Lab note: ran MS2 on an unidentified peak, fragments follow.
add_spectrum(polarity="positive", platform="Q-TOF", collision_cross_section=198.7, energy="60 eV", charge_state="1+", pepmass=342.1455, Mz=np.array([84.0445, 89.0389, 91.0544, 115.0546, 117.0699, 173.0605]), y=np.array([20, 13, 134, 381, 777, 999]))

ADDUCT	[M+H]+
FORMULA	C18H19N3O4
GROUPS	amide, benzene ring, morpholine, furan
SMILES	Cc1nnc(C2COCCN2C(=O)c2cc3cc(C)c(C)cc3o2)o1
